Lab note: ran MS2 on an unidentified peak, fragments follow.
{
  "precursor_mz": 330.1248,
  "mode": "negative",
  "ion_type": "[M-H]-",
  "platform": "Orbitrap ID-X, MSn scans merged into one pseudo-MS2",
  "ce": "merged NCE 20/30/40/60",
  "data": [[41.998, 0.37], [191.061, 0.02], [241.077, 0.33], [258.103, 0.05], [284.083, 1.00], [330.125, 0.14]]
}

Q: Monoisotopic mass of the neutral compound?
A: 331.1321
Q: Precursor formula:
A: C20H16N3O2-
Q: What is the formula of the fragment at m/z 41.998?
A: CNO-
Q: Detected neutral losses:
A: C2H6O (ethanol) to 284.083
Q: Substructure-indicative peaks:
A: 41.998 = cyanate
Q: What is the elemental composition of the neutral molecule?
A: C20H17N3O2
Q: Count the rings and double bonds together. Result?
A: 14
Q: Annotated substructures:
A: carbamate, benzene ring, pyridine, indole
Q: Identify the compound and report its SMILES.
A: CCOC(=O)Nc1cccc(-c2nccc3c2[nH]c2ccccc23)c1
